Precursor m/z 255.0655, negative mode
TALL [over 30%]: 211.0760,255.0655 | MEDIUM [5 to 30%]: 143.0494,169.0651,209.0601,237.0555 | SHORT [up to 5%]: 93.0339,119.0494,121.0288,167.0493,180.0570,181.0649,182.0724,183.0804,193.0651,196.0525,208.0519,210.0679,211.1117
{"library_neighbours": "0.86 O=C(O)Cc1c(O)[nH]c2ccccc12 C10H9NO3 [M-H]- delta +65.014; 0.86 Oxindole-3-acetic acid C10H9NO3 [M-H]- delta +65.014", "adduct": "[M-H]-", "neutral_mass": "256.0736", "candidate_formulas": "C15H12O4 (-3.1 ppm), C7H14ClFN4O3 (-4.2 ppm), C8H17FN2O2S2 (+4.8 ppm); 15 CHNOPSFCl formulas within 5 ppm", "formula": "C15H12O4", "precursor_ion": "C15H11O4-", "class": "2-benzopyrans", "np_class": "Shikimates and Phenylpropanoids > Coumarins", "smiles": "c1ccc(O)c2c1CC(c1ccc(O)cc1)OC2=O", "name": "Hydrangenol", "main_genus": "Hydrangea", "instrument": "Orbitrap ID-X", "collision_energy": "NCE 20/30/60 merged"}
